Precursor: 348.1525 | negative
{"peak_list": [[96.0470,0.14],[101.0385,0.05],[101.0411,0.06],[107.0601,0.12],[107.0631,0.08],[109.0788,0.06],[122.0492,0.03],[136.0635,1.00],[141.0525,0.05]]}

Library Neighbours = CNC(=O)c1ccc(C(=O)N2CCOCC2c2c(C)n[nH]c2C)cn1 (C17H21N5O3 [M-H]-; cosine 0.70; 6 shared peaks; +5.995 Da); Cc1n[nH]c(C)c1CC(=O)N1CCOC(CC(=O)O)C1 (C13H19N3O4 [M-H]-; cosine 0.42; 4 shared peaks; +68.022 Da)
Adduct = [M-H]-
Neutral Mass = 349.1602
Candidate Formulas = C23H24ClN (+0.1 ppm), C18H21F2N3O2 (-1.2 ppm), C16H29ClNO3P (+6.9 ppm); 51 CHNOPSFCl formulas within 10 ppm
Formula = C18H21F2N3O2
Fragments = 141.0525 C8H7F2-; 136.0635 C7H8N2O-; 107.0601 C6H7N2-; 101.0385 C8H5-
Rdbe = 9
Smiles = Cc1n[nH]c(C)c1C1COCCN1C(=O)Cc1cccc(C(F)F)c1
Instrument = Bruker timsTOF Pro 2
Collision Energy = 60 eV
Ccs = 174.6
